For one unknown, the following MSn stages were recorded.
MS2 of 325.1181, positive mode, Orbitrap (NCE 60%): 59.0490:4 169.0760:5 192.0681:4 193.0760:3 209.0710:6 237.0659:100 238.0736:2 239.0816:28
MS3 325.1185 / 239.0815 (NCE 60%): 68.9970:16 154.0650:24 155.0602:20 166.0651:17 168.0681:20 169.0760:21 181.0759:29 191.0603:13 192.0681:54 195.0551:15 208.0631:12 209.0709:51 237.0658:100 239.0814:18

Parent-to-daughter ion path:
C18H17N2O4+, minus C4H6O2 gives C14H11N2O2+
adduct: [M+H]+
formula: C18H16N2O4
smiles: CC(C)(Oc1cc2c(cc1-c1cncc(C#N)c1)CCO2)C(=O)O
